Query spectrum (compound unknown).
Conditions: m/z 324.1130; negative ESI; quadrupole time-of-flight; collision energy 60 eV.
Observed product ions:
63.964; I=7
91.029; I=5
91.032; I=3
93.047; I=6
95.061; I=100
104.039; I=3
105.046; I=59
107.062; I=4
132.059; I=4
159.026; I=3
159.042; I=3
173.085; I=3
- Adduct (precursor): [M-H]-
- Neutral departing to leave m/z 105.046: C7H13N3O3S
- What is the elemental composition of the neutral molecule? C13H19N5O3S
- Ring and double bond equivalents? 7
- Please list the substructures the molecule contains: methoxy, sulfonamide, pyrrolidine, imidazole
- Top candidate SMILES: COC1CC(c2ncc[nH]2)N(S(=O)(=O)c2cn(C)c(C)n2)C1
